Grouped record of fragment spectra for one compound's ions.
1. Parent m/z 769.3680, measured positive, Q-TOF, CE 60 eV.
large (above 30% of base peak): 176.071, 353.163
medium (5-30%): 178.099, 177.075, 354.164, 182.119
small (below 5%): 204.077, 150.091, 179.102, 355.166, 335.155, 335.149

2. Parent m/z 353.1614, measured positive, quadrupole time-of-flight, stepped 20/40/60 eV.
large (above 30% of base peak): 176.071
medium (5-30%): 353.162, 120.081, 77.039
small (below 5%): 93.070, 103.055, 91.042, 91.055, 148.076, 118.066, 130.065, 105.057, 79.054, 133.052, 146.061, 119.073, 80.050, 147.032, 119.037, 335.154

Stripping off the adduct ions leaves 384.1804 from 769.3680 as [2M+H]+, 384.1803 from 353.1614 as [M+H-CH3OH]+.
formula: C20H24N4O4
fragments: from the [M+H-CH3OH]+ precursor, 176.071 C10H10NO2+; 120.081 C8H10N+; 103.055 C8H7+; 91.042 C6H5N+; 77.039 C6H5+
smiles: Cc1[nH]c(C(=O)Nc2cccc(N3CCNC3=O)c2)c(CCC)c1C(=O)OC
